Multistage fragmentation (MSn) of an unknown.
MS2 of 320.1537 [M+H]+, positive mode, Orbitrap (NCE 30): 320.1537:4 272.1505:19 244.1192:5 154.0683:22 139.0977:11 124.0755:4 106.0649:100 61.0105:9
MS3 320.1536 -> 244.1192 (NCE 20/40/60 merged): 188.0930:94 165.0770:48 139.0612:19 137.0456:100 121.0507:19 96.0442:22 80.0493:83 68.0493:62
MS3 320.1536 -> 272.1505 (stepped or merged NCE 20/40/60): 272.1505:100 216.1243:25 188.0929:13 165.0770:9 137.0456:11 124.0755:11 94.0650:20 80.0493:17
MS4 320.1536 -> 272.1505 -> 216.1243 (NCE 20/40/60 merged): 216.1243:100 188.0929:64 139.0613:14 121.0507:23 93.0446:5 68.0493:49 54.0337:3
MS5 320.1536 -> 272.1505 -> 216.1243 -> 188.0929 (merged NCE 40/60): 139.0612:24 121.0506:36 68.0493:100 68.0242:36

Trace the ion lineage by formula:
C15H22N5OS+ -(C3H8S)-> C12H14N5O+
C15H22N5OS+ -(CH4S)-> C14H18N5O+ -(C3H4O)-> C11H14N5+ -(C2H4)-> C9H10N5+
Write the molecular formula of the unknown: C15H21N5OS. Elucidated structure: C1(c2nc(NC(=O)C(CCSC)n3cccc3)n[nH]2)CCC1.
